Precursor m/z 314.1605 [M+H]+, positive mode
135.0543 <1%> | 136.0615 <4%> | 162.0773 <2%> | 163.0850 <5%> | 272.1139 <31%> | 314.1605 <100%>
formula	C16H19N5O2
groups	benzene ring; imidazole; pyrimidine
smiles	CC(C)Oc1ccc(OCCn2cnc3c(N)ncnc32)cc1
instrument	Orbitrap ID-X
collision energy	20% (normalized)
